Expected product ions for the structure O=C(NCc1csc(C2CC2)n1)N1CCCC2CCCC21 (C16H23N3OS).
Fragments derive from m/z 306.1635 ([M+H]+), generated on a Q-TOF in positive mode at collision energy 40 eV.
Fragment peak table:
# Tall
152.1075 [C9H14NO+] / 138.0376 [C7H8NS+]
# Medium
181.0431 [C8H9N2OS+] / 134.0970 [C9H12N+] / 126.1280 [C8H16N+] / 124.1124 [C8H14N+] / 109.1014 [C8H13+] / 81.0697 [C6H9+] / 70.9950 / 67.0541 [C5H7+]
# Short
107.0858 [C8H11+] / 79.0541 [C6H7+]
